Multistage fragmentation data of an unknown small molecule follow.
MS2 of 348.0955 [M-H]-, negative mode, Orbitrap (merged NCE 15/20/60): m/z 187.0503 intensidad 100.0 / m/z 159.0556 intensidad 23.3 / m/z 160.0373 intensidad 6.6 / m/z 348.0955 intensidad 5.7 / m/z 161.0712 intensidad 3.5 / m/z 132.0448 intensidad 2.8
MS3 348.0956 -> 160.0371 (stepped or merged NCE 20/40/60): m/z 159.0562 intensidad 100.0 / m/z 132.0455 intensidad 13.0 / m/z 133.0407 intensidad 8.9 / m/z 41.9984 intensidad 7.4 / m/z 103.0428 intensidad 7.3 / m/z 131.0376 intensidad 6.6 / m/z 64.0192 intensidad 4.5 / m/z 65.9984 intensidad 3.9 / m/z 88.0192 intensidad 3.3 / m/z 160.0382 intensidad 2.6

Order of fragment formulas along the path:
C17H13F3N3O2- -(C10H8N2O2)-> C7H5F3N-
Formula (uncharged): C17H14F3N3O2
Canonical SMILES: Cc1cc(C)n(CC(=O)Nc2ccccc2C(F)(F)F)c(=O)c1C#N
